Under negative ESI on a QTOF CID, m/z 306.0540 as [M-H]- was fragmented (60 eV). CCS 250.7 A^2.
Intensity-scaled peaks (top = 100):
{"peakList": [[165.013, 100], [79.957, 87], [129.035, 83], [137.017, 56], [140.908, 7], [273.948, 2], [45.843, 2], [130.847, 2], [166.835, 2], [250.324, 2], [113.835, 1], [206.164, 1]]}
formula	C15H14ClNO4
smiles	O=C(O)C1CCN(C(=O)C2=Cc3cc(Cl)ccc3OC2)C1
